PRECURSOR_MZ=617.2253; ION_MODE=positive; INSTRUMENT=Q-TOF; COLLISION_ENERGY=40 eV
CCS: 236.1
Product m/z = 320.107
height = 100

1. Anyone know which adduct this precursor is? [2M+Na]+
2. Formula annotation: C15H17F2NO3
3. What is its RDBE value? 7
